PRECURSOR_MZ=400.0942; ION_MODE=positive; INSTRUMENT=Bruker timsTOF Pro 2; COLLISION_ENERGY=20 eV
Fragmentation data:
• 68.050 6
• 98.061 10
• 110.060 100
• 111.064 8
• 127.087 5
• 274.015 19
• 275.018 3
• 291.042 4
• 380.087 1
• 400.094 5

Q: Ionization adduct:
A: [M+H]+
Q: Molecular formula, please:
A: C17H16F3N3O3S
Q: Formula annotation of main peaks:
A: 274.015 C11H7F3NO2S+; 127.087 C6H11N2O+; 110.060 C6H8NO+; 98.061 C5H8NO+; 68.050 C4H6N+
Q: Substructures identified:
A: amide, lactam, thioether, benzene ring, trifluoromethyl
Q: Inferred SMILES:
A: Cc1noc(C)c1CNC(=O)CC1Sc2ccc(C(F)(F)F)cc2NC1=O
